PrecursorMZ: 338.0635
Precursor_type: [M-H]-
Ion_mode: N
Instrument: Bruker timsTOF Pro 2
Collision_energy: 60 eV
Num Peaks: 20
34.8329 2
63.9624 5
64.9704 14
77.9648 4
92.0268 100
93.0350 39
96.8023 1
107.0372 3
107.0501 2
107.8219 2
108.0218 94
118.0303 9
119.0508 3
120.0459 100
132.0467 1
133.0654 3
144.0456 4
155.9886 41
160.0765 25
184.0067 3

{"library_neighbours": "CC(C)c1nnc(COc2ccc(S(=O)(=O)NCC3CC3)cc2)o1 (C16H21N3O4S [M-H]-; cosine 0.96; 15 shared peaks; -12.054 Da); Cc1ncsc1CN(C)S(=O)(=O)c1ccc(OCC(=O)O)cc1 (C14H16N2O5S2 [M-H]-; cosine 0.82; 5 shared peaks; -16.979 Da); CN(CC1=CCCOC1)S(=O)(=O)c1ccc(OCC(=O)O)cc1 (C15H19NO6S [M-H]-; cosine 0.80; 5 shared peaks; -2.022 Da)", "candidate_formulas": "C14H17N3O3S2 (-1.1 ppm), C9H18ClN7OS2 (+1.5 ppm), C16H12F3NO4 (-3.1 ppm); 91 CHNOPSFCl formulas within 10 ppm", "formula": "C14H17N3O3S2", "fragments": "93.0350 C6H5O-, 64.9704 HO2S-, 63.9624 O2S-", "groups": "sulfonamide, benzene ring", "smiles": "Cc1nnc(COc2ccc(S(=O)(=O)NCC3CC3)cc2)s1", "name": "N-(cyclopropylmethyl)-4-[(5-methyl-1,3,4-thiadiazol-2-yl)methoxy]benzene-1-sulfonamide"}
